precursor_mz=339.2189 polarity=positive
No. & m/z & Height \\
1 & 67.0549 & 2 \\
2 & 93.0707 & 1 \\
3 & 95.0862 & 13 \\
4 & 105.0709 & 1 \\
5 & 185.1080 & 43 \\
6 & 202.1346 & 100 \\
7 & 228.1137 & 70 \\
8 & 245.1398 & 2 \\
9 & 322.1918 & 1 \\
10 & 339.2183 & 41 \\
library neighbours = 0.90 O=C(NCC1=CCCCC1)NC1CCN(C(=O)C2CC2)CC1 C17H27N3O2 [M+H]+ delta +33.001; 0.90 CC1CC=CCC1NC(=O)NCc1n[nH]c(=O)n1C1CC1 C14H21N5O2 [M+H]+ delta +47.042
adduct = [M+H]+
candidate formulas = C17H35FOS2 (+0.9 ppm), C20H26N4O (+2.8 ppm), C18H36Cl2O (-8.0 ppm); 24 CHNOPSFCl formulas within 10 ppm
formula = C20H26N4O
precursor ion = C20H27N4O+
smiles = O=C(NCc1nccn1CCc1ccccc1)NC(C1CC1)C1CC1
instrument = Bruker timsTOF Pro 2
collision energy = 20 eV
ccs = 181.7
